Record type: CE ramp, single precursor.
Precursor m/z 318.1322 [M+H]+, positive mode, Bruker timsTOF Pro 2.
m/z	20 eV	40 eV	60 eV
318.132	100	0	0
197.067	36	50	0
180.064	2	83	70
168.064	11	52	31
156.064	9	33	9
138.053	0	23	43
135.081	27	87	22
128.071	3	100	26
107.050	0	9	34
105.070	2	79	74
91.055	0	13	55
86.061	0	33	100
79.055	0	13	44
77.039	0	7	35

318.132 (C15H19F3NO3+) dominates at low energy and 86.061 (C4H8NO+) at high energy.
Which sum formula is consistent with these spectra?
C15H18F3NO3
Enter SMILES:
Cc1cccc(C)c1OCC(=O)N1CCC(O)(C(F)(F)F)C1
Name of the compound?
2-(2,6-dimethylphenoxy)-1-[3-hydroxy-3-(trifluoromethyl)pyrrolidin-1-yl]ethan-1-one
